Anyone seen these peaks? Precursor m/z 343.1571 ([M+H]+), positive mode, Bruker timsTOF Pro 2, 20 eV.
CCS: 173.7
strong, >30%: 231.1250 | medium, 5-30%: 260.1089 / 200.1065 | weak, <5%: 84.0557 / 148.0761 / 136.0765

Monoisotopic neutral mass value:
342.1492
Formula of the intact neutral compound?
C18H19FN4O2
Major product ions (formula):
260.1089 C15H15FNO2+; 200.1065 C13H14NO+
SMILES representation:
COc1ccc(COc2cccc(F)c2)cc1NCc1ncnn1C
